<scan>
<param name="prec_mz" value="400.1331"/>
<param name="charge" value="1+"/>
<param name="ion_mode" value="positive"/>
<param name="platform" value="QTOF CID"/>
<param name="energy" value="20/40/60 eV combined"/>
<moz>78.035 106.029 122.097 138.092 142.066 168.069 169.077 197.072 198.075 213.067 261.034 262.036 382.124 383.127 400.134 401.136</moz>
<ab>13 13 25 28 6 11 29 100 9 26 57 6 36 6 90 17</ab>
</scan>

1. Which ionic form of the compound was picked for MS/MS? [M+H]+
2. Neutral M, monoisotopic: 399.1253
3. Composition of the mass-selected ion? C20H22N3O4S+
4. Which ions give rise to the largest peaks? 382.124 C20H20N3O3S+; 197.072 C12H9N2O+; 169.077 C11H9N2+; 138.092 C8H12NO+; 122.097 C8H12N+
5. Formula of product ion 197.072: C12H9N2O+
6. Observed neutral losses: H2O (water) to 382.124
7. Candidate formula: C20H21N3O4S
8. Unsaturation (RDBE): 12
9. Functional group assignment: amide, alcohol, sulfonamide, benzene ring, pyridine, pyrrolidine
10. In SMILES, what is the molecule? O=C(Nc1ccc(S(=O)(=O)N2CC3CC4CC3C2C4O)cc1)c1ccccn1
